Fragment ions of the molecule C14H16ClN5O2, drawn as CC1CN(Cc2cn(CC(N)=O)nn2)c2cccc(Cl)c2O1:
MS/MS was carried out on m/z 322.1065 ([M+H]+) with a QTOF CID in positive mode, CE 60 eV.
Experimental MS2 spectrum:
154.006  100 = C7H5ClNO+
99.000  37 = C5H4Cl+
120.045  32 = C7H6NO+
170.059  19
146.060  16 = C9H8NO+
168.021  12 = C8H7ClNO+
150.010  11 = C8H5ClN+
180.020  11
130.065  11 = C9H8N+
114.012  10 = C5H5ClN+
158.062  10
184.076  8
Ion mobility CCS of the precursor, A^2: 175.7
